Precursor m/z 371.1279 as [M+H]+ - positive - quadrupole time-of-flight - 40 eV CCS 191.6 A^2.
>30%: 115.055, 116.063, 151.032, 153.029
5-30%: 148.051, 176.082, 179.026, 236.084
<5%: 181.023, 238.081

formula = C19H19ClN4O2
smiles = O=C(NCCCn1nc2ccccn2c1=O)C1(c2cccc(Cl)c2)CC1
name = 1-(3-chlorophenyl)-N-(3-{3-oxo-2H,3H-[1,2,4]triazolo[4,3-a]pyridin-2-yl}propyl)cyclopropane-1-carboxamide
